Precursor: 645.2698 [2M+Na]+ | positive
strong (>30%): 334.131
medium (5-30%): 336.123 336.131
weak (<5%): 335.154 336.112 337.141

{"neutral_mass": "311.1401", "formula": "C15H22ClN3O2", "instrument": "Bruker timsTOF Pro 2", "collision_energy": "40 eV", "ccs": "240.0"}
